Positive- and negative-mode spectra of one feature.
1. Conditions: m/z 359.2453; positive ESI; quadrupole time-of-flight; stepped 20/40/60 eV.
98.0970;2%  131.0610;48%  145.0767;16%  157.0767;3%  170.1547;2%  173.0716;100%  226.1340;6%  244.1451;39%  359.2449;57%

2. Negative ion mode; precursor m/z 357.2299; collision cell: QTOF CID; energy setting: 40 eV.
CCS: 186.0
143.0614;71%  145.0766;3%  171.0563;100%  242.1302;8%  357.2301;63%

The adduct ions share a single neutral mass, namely 358.2380 from 359.2453 as [M+H]+; 358.2372 from 357.2299 as [M-H]-.
FORMULA: C20H30N4O2
FRAGMENTS: from the [M-H]- precursor, 242.1302 C14H16N3O-, 171.0563 C10H7N2O-, 143.0614 C9H7N2-
SMILES: CC1CN(C(C)(C)CNC(=O)CCc2nc3ccccc3[nH]2)CC(C)O1
